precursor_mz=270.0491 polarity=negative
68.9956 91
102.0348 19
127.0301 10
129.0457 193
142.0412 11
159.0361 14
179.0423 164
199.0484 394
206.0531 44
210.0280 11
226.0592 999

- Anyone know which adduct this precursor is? [M-H]-
- Molecular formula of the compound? C11H8F3N3O2
- Assign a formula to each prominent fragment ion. 226.0592 C10H7F3N3-, 206.0531 C10H6F2N3-, 199.0484 C9H6F3N2-, 179.0423 C9H5F2N2-, 129.0457 C8H5N2-, 68.9956 CF3-
- Which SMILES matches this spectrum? O=C(O)CNc1nc(C(F)(F)F)nc2ccccc12
- Instrument: Orbitrap ID-X
- Energy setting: 30% (normalized)
